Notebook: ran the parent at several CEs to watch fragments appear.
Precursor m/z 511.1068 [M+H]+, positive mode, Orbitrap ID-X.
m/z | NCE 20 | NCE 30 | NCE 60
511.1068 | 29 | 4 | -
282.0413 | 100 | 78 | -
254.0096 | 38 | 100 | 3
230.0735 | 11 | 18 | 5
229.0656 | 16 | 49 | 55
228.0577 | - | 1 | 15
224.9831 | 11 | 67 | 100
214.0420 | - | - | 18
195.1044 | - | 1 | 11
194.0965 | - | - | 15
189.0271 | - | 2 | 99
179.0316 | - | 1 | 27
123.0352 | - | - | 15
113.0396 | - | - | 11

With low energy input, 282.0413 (C10H11F3NO3S+) is the prominent product ion; with high energy input, 224.9831 (C7H4F3O3S+) is.
FRAGMENTS	282.0413 C10H11F3NO3S+, 254.0096 C8H7F3NO3S+, 230.0735 C14H13ClN+, 228.0577 C14H11ClN+, 224.9831 C7H4F3O3S+, 214.0420 C13H9ClN+, 194.0965 C14H12N+
FORMULA	C24H22ClF3N2O3S
SMILES	c1cc(S(=O)(=O)NCCCN2c3ccccc3CCc3ccc(Cl)cc32)ccc1OC(F)(F)F
NAME	RTC-5
